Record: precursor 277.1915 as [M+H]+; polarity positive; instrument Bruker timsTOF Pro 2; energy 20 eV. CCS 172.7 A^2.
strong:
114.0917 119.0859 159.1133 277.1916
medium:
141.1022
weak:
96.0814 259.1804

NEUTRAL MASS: 276.1838
PRECURSOR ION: C16H25N2O2+
FRAGMENTS: 159.1133 C7H15N2O2+; 141.1022 C7H13N2O+; 119.0859 C9H11+; 114.0917 C6H12NO+
FORMULA: C16H24N2O2
RDBE: 6
GROUPS: amide, alcohol, tertiary amine, benzene ring, piperidine
SMILES: Cc1ccccc1C(C)NC(=O)CN1CCC(O)CC1
